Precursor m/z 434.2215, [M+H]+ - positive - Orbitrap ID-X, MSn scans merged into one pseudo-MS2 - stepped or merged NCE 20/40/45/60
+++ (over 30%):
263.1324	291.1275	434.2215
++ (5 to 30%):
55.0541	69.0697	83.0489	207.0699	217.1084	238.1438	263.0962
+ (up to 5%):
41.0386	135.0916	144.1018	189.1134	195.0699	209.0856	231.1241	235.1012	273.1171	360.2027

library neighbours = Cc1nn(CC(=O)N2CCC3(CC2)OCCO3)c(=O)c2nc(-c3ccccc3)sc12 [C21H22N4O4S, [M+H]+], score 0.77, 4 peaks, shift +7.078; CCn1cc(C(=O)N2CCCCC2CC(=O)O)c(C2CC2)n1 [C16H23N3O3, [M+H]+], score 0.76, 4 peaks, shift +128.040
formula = C21H31N5O3S
fragments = 291.1275 C14H19N4OS+; 263.1324 C13H19N4S+; 217.1084 C11H13N4O+
smiles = c1nc(N2CCSCC2)ncc1N1CCC(C(=O)N2CCC3(CC2)OCCO3)CC1
name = 8-{1-[2-(THIOMORPHOLIN-4-YL)PYRIMIDIN-5-YL]PIPERIDINE-4-CARBONYL}-1,4-DIOXA-8-AZASPIRO[4.5]DECANE
